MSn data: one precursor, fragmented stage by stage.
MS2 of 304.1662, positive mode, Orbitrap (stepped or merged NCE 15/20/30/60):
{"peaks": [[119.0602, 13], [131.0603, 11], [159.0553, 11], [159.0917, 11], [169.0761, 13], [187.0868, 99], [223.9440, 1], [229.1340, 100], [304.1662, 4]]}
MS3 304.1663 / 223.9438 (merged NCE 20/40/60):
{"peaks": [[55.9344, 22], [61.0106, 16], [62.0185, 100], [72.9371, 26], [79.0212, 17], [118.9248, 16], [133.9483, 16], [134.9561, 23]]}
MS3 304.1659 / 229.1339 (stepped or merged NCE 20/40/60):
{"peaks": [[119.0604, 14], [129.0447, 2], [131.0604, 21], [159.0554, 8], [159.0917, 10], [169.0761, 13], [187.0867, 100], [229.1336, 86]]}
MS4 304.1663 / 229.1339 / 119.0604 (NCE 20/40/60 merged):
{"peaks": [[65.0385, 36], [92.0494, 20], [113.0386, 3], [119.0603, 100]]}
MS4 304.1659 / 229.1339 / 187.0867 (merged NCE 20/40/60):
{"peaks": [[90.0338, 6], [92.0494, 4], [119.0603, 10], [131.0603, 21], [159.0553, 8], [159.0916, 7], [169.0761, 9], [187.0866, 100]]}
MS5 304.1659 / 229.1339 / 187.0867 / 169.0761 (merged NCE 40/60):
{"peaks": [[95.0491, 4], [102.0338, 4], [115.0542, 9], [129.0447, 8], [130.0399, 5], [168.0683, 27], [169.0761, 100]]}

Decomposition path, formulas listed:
C16H22N3O3+, minus C2H5NO2 gives C14H17N2O+, minus C7H10O gives C7H7N2+
C16H22N3O3+, minus C2H5NO2 gives C14H17N2O+, minus C3H6 gives C11H11N2O+, minus H2O gives C11H9N2+
{"adduct": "[M+H]+", "formula": "C16H21N3O3", "name": "Bamaquimast", "smiles": "CCCn1c(=O)c(CCCOC(=O)NC)nc2ccccc21"}
